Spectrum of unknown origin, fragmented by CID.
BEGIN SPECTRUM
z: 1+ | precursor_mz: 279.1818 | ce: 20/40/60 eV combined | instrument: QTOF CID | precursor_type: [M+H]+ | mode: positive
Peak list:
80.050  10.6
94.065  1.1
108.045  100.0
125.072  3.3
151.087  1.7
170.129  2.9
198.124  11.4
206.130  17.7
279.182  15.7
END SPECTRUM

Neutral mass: 278.1743. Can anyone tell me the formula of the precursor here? C14H23N4O2+. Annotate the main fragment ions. 206.130 C11H16N3O+; 198.124 C9H16N3O2+; 125.072 C6H9N2O+; 108.045 C6H6NO+; 80.050 C5H6N+. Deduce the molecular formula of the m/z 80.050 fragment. C5H6N+. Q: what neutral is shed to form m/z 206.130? C3H7NO. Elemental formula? C14H22N4O2. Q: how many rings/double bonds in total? 6. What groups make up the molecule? amide; tertiary amine; piperazine. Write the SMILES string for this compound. CN(C)C(=O)CN1CCN(C(=O)c2cccn2C)CC1.
